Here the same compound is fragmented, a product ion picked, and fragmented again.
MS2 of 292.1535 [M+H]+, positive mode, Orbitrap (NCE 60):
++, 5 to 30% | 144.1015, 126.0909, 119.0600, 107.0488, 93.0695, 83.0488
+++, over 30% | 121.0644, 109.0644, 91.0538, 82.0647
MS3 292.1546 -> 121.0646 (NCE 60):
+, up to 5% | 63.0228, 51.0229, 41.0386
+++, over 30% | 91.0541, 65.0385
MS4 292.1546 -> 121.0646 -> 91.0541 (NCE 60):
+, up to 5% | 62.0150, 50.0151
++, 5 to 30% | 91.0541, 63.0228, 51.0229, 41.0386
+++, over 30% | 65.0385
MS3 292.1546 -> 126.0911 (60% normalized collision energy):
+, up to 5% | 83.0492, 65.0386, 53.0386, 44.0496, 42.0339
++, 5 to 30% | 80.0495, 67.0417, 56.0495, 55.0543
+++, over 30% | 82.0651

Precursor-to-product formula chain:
C16H22NO4+ -(C8H13NO3)-> C8H9O+ -(CH2O)-> C7H7+
C16H22NO4+ -(C9H10O3)-> C7H12NO+
1. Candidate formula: C16H21NO4
2. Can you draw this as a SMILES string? COc1ccccc1CC(=O)N1CCC(CC(=O)O)CC1
